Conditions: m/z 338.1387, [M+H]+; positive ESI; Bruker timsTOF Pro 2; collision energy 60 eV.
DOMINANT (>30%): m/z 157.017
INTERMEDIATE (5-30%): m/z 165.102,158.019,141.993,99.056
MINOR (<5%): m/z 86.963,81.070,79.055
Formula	C15H20ClN5O2
Smiles	CCc1n[nH]c(C(=O)NC2CCC(Cc3nnc(C)o3)C2)c1Cl
